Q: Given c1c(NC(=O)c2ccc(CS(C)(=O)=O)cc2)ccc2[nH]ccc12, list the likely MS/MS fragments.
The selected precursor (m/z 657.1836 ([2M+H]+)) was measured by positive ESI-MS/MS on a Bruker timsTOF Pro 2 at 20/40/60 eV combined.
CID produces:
{"peaks": [[329.096, 100]]}
Ion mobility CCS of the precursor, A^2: 237.5
